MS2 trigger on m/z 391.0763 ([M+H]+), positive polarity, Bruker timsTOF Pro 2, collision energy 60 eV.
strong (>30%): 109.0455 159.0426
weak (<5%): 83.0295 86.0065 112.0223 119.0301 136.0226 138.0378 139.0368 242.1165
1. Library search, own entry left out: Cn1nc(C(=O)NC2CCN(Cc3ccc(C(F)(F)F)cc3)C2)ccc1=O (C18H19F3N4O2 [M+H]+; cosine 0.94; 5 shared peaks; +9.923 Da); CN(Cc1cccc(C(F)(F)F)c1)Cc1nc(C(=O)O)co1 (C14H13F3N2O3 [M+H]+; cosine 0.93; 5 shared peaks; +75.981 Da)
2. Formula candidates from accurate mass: C8H19ClF4N6OS2 (+1.0 ppm), C9H15ClF3N8O2P (-1.5 ppm), C16H17F3N2O2S2 (+1.7 ppm), C11H10ClF3N10O (+2.7 ppm); 214 CHNOPSFCl formulas within 10 ppm
3. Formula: C16H17F3N2O2S2
4. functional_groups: sulfonamide, benzene ring, piperidine, thiazole, trifluoromethyl
5. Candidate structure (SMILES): c1ccc(CS(=O)(=O)N2CCCCC2c2nccs2)c(C(F)(F)F)c1
6. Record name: 2-(1,3-thiazol-2-yl)-1-{[2-(trifluoromethyl)phenyl]methanesulfonyl}piperidine
